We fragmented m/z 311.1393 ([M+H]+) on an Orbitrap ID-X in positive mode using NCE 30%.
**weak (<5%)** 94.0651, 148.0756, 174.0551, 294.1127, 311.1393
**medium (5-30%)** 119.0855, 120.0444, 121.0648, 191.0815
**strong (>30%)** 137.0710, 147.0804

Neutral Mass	310.1317
Formula	C18H18N2O3
Fragments	191.0815 C10H11N2O2+; 147.0804 C10H11O+; 137.0710 C7H9N2O+; 121.0648 C8H9O+; 120.0444 C7H6NO+
Smiles	Cc1ccc2c(c1)CCC(C(=O)Nc1ccc(C(N)=O)cc1)O2
